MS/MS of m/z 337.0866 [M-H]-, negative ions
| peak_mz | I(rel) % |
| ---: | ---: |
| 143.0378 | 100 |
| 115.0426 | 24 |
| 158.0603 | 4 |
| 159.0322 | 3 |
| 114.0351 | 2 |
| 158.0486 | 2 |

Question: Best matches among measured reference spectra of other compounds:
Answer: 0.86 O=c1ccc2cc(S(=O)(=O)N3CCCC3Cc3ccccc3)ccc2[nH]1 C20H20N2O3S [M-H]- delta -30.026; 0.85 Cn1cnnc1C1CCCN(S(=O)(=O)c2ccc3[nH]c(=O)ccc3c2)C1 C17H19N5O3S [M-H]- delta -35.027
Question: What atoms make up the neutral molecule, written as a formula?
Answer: C15H18N2O5S
Question: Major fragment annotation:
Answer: 158.0603 C10H8NO-, 115.0426 C8H5N-
Question: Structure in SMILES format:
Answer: COc1ccc(S(=O)(=O)NC(C(=O)O)C(C)C)c2ncccc12
Question: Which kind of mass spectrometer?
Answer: Bruker timsTOF Pro 2
Question: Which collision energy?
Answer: 60 eV
Question: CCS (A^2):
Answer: 178.1
